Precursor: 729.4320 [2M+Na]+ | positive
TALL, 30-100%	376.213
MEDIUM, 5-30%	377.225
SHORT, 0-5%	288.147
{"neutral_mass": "353.2216", "formula": "C20H27N5O", "smiles": "CCC1c2ccccc2CCN1C(=O)NCc1cc(C)nc(N(C)C)n1", "name": "N-{[2-(dimethylamino)-6-methylpyrimidin-4-yl]methyl}-1-ethyl-1,2,3,4-tetrahydroisoquinoline-2-carboxamide", "instrument": "Bruker timsTOF Pro 2", "collision_energy": "40 eV", "ccs": "263.4"}
